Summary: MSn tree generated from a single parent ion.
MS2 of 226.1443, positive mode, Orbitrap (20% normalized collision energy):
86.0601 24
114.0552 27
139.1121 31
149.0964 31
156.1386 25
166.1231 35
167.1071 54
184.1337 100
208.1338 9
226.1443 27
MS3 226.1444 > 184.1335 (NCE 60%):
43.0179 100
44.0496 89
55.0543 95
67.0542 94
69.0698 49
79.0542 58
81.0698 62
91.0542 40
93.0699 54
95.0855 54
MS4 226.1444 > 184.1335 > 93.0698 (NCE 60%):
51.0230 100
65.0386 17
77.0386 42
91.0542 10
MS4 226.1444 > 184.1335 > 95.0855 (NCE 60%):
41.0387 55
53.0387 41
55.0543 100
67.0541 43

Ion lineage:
C12H20NO3+ -(C2H2O)-> C10H18NO2+ -(C3H9NO2)-> C7H9+
C12H20NO3+ -(C2H2O)-> C10H18NO2+ -(C3H7NO2)-> C7H11+
Adduct: [M+H-H2O]+
Formula: C12H21NO4
Class: Fatty Acyls / Fatty acids and conjugates
Smiles: CC(=O)NC(C)C(=O)CCCCC(C)C(=O)O
